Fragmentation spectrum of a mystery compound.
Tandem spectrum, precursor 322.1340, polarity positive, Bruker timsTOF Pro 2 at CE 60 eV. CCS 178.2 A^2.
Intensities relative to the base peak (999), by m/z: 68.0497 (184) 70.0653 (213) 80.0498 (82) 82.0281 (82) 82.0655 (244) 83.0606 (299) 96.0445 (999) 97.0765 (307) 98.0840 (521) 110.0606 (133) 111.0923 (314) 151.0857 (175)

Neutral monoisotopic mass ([M+H]+): 322.1340 - 1.0073 = 321.1267 Da
Of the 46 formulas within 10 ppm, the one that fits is C14H19N5O2S (+2.4 ppm, RDBE 8).
Main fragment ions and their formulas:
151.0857 C8H11N2O+, loss of C6H9N3OS
111.0923 C6H11N2+, loss of C8H9N3O2S
98.0840 C5H10N2+, loss of C9H10N3O2S
97.0765 C5H9N2+, loss of C9H11N3O2S
96.0445 C5H6NO+, loss of C9H14N4OS
83.0606 C4H7N2+, loss of C10H13N3O2S
82.0655 C5H8N+, loss of C9H12N4O2S
70.0653 C4H8N+, loss of C10H12N4O2S
68.0497 C4H6N+, loss of C10H14N4O2S
Annotation: Cc1cc(CN2CCN(CC(=O)Nc3nccs3)CC2)on1, C14H19N5O2S
